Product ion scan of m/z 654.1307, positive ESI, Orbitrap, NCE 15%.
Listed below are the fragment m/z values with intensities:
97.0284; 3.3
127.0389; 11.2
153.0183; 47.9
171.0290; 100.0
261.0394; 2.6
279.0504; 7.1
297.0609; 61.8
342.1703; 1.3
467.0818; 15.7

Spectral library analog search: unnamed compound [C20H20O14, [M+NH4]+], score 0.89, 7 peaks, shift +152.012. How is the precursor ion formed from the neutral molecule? [M+NH4]+. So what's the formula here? C27H24O18. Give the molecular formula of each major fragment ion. 297.0609 C13H13O8+, 171.0290 C7H7O5+, 153.0183 C7H5O4+. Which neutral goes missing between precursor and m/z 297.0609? C14H15NO10. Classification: Tannins. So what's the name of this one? 1,3,6-Tris-o-(3,4,5-trihydroxybenzoyl)hexopyranose. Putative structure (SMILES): OC1C(COC(=O)c2cc(O)c(O)c(O)c2)OC(OC(=O)c2cc(O)c(O)c(O)c2)C(O)C1OC(=O)c1cc(O)c(O)c(O)c1. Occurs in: Euphorbia lunulata, Euphorbia fischeriana and others.
